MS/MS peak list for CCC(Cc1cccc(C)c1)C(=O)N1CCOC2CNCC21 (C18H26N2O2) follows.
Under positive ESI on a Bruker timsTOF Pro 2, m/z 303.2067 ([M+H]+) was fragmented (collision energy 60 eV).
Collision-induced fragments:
strong (>30%): 105.0707 [C8H9+]
medium (5-30%): 77.0396 [C6H5+] 79.0553 [C6H7+] 103.0552 [C8H7+]
weak (<5%): 129.1030 [C6H13N2O+]
